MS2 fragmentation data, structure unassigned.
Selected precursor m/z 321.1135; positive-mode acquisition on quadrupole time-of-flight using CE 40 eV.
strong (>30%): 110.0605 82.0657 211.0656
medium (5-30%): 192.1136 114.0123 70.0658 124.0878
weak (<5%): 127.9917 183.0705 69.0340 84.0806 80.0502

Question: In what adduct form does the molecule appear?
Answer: [M+H]+
Question: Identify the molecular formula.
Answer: C13H16N6O2S
Question: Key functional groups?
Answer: amide; tertiary amine; pyrrolidine
Question: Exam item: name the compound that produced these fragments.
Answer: 2-[2-(5-cyclopropyl-1,2,4-oxadiazol-3-yl)pyrrolidin-1-yl]-N-(1,3,4-thiadiazol-2-yl)acetamide
Question: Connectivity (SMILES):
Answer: O=C(CN1CCCC1c1noc(C2CC2)n1)Nc1nncs1
